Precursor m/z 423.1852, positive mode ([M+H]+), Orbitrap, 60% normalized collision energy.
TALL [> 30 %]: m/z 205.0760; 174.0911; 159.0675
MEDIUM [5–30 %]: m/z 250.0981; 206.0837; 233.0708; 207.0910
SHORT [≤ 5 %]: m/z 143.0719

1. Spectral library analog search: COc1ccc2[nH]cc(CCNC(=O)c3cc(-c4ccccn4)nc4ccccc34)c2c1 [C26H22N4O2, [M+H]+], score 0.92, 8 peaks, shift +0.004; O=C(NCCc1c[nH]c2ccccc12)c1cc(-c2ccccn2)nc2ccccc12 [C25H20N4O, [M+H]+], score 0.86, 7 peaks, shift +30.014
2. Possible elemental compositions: C23H26N4O2S (+0.7 ppm), C15H27F5N4O2S (+1.0 ppm), C18H32ClF4O2P (+3.5 ppm), C19H34O6S2 (-4.2 ppm), C24H27N2O3P (+4.7 ppm); 82 CHNOPSFCl formulas within 5 ppm
3. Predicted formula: C23H26N4O2S
4. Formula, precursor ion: C23H27N4O2S+
5. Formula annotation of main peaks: 206.0837 C14H10N2+, 205.0760 C14H9N2+
6. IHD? 13
7. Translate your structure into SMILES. Cc1ccccc1-c1ccc(N2CCN(S(=O)(=O)CCc3ccccc3)CC2)nn1
